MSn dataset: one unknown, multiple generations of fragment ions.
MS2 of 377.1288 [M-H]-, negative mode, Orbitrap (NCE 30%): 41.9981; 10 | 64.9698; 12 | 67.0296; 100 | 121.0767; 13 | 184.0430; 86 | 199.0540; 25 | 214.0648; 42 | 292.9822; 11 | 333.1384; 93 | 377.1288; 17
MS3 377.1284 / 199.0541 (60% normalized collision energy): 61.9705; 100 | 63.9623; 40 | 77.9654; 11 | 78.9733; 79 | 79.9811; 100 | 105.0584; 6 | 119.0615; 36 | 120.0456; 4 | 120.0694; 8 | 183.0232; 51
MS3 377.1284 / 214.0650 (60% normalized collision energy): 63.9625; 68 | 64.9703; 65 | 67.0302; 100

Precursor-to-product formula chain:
C17H21N4O4S-, minus C9H10N2O2 gives C8H11N2O2S-
C17H21N4O4S-, minus C9H9NO2 gives C8H12N3O2S-
{"formula": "C17H22N4O4S", "smiles": "CN(C)c1cccc(S(=O)(=O)N2CCCC(n3cc(C(=O)O)cn3)C2)c1"}
